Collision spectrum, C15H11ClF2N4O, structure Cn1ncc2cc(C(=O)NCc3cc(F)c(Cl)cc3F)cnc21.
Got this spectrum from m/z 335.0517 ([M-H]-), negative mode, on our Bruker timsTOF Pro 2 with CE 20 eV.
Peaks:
146.982   6 = C6H2ClF2-;
153.986   94 = C7H2ClFN-;
272.040   40;
287.041   11;
288.036   38 = C14H8ClFN3O-;
313.030   7;
315.046   100 = C15H9ClFN4O-;
335.053   48 = C15H10ClF2N4O-
CCS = 176.6
